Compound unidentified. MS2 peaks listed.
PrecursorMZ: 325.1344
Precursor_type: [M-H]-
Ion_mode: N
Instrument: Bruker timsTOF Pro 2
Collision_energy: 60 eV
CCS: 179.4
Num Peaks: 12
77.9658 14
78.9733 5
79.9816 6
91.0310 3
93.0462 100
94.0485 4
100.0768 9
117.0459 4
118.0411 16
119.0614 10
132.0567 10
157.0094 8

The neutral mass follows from [M-H]- as 325.1344 + 1.0073 = 326.1417 Da.
Accurate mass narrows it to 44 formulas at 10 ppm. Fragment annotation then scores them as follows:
C14H22N4O3S +1.3 ppm, 100%
C15H23N2O4P +6.5 ppm, 91%
C17H24FO3P -9.3 ppm, 89%
The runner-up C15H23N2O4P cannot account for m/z 77.9658, which C14H22N4O3S explains as NO2S-.
Going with C14H22N4O3S here - most fragments fit it, +1.3 ppm off, RDBE 6.
The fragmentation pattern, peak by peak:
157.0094 C5H5N2O2S-, loss of C9H16N2O
119.0614 C7H7N2-, loss of C7H14N2O3S
100.0768 C5H10NO-, loss of C9H11N3O2S
93.0462 C5H5N2-, loss of C9H16N2O3S
77.9658 NO2S-, loss of C14H21N3O
Fragment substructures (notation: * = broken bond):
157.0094 *c1ncccc1S(N)(=O)=O
100.0768 *N(*)C(=O)C(C)(C)C
77.9658 *S(N)(=O)=O
Formula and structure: C14H22N4O3S; CC(C)(C)C(=O)N1CCN(c2ncccc2S(N)(=O)=O)CC1
